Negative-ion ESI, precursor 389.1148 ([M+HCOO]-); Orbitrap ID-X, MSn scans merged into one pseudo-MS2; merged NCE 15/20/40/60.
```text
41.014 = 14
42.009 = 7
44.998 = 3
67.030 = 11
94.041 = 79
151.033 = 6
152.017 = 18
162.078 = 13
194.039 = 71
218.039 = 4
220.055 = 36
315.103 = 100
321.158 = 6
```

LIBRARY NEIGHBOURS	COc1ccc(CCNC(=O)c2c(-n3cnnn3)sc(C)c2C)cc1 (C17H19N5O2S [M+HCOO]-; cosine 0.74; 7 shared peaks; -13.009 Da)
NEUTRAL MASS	344.1168
FORMULA	C14H16N8OS
PRECURSOR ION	C15H17N8O3S-
SMILES	C(CNc1ncccn1)NC(=O)c1c(-n2cnnn2)sc(C)c1C
